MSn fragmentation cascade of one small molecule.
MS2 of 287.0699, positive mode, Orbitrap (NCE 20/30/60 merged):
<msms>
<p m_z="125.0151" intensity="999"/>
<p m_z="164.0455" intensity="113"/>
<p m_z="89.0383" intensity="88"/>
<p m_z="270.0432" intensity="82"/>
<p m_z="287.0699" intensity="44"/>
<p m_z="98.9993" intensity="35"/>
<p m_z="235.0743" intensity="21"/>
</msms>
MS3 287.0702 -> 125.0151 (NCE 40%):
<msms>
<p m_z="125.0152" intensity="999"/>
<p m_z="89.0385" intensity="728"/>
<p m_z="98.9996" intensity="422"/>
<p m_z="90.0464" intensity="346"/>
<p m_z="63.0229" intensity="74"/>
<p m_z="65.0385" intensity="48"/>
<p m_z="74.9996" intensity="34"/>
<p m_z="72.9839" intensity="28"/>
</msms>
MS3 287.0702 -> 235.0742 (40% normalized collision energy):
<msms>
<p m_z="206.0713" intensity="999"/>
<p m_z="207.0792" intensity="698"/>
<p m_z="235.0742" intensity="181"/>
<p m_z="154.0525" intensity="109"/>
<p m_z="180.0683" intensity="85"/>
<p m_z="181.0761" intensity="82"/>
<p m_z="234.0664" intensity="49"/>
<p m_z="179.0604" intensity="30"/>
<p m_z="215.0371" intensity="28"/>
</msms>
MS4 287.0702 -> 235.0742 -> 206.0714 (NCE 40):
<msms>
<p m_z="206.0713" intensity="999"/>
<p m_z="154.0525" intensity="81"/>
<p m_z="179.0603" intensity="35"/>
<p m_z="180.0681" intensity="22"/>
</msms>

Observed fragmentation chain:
C14H12ClN4O+ -(C7H6N4O)-> C7H6Cl+
1. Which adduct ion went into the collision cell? [M+H]+
2. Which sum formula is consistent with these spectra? C14H11ClN4O
3. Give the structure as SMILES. c1ccc(CNC(=O)c2cc3ncccn3n2)cc1Cl
